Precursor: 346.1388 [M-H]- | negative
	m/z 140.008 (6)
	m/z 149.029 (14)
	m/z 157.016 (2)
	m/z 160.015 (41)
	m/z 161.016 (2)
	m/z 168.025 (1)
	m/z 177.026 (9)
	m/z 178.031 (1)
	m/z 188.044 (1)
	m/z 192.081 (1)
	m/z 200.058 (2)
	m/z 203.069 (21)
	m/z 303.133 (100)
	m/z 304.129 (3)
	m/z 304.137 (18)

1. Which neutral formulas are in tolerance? C8H20F3N9OS (-0.8 ppm), C15H20F3N3O3 (+1.2 ppm), C10H18FN9O4 (-1.4 ppm), C13H22F5N3S (+1.8 ppm), C13H25F3NO4P (-3.6 ppm); 61 CHNOPSFCl formulas within 10 ppm
2. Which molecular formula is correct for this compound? C15H20F3N3O3
3. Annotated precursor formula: C15H19F3N3O3-
4. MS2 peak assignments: 303.133 C14H18F3N2O2-, 203.069 C10H10F3O-
5. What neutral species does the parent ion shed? CHNO (isocyanic acid) to 303.133
6. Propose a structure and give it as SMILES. CC(C)Oc1ccc(CNC(=O)C(C)NC(N)=O)c(C(F)(F)F)c1
7. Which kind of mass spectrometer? Bruker timsTOF Pro 2
8. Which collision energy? stepped 20/40/60 eV
9. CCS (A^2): 184.6
